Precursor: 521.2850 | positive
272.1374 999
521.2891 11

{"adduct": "[2M+Na]+", "formula": "C13H19N3O2", "rdbe": "6", "instrument": "Bruker timsTOF Pro 2", "collision_energy": "20 eV", "ccs": "224.9"}
